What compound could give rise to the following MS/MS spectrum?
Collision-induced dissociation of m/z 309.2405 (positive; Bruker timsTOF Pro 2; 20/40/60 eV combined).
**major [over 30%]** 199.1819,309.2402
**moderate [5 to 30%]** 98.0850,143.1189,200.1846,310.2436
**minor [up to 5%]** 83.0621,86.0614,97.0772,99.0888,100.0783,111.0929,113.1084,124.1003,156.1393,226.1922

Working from [M+H]+: M = 309.2405 - 1.0073 = 308.2332 Da.
11 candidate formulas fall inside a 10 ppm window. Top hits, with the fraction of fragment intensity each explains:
C12H29FN6O2 -1.2 ppm, 88%
C15H28N6O +2.5 ppm, 88%
C13H33N4O2P -2.9 ppm, 83%
C12H32N6OS -8.5 ppm, 81%
Result: C15H28N6O (+2.5 ppm, RDBE 5). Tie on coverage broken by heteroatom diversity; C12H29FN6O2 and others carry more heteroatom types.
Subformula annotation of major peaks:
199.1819 C11H23N2O+, loss of C4H6N4
143.1189 C7H15N2O+, loss of C8H14N4
113.1084 C6H13N2+, loss of C9H16N4O
98.0850 C5H10N2+, loss of C10H19N4O
97.0772 C5H9N2+, loss of C10H20N4O
Fragment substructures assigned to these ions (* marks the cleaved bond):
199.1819 *CN1CCN(CC(O)C(C)(C)C)CC1
143.1189 *CN1CCN(CC(*)O)CC1
113.1084 *CN1CCN(C*)CC1
Pretty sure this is c1(CN2CCN(CC(O)C(C)(C)C)CC2)nnnn1C1CC1 - formula checks out as C15H28N6O.
